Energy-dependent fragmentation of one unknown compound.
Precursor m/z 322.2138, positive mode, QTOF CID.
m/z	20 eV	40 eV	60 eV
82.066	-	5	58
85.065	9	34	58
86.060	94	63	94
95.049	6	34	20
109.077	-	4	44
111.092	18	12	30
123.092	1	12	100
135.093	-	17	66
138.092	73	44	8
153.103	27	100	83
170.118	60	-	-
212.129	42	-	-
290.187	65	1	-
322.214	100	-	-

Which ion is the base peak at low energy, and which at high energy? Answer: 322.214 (C17H28N3O3+) and 123.092 (C7H11N2+), respectively.
{"adduct": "[M+H]+", "fragments": "290.187 C16H24N3O2+, 212.129 C11H18NO3+, 170.118 C9H16NO2+, 153.103 C8H13N2O+, 138.092 C8H12NO+, 135.093 C8H11N2+, 123.092 C7H11N2+, 111.092 C6H11N2+", "formula": "C17H27N3O3", "smiles": "COC1(CC(=O)N2CCOCC2c2c(C)nn(C)c2C)CCC1"}
